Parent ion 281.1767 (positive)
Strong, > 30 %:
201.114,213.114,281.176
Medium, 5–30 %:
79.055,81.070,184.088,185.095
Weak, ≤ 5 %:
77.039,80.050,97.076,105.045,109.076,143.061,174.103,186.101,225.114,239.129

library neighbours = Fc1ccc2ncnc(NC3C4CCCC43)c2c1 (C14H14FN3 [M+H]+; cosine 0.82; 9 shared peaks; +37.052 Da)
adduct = [M+H]+
neutral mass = 280.1688
candidate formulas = C17H20N4 (+2.2 ppm), C16H25ClN2 (-4.3 ppm), C13H28O4S (-5.0 ppm), C12H26FN2O2P (-7.7 ppm), C14H24N4S (-9.8 ppm); 14 CHNOPSFCl formulas within 10 ppm
formula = C17H20N4
fragments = 213.114 C12H13N4+; 201.114 C11H13N4+; 81.070 C6H9+
smiles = Cc1nc(-c2cccnc2)nc(N2CC3CCC2C3)c1C
name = 2-[5,6-dimethyl-2-(pyridin-3-yl)pyrimidin-4-yl]-2-azabicyclo[2.2.1]heptane
instrument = Bruker timsTOF Pro 2
collision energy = 40 eV
ccs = 169.1
